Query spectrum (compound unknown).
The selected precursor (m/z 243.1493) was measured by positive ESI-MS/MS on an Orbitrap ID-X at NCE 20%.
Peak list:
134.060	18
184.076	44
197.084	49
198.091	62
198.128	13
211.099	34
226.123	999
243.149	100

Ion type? [M+H]+. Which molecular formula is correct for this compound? C15H18N2O. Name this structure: Huperzine A. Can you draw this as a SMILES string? CC=C1C2C=C(C)CC1(N)c1ccc(=O)[nH]c1C2. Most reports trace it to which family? Lycopodiaceae.
